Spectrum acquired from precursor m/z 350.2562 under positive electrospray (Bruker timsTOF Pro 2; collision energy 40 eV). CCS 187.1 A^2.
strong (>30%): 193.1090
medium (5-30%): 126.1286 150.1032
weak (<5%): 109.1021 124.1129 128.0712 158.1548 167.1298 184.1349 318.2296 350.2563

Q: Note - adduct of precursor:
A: [M+H]+
Q: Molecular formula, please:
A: C18H31N5O2
Q: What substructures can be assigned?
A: methoxy; urea; pyrrolidine
Q: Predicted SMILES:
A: CCCC1(COC)CCCN1C(=O)NC1CCc2nc(CC)nn2C1
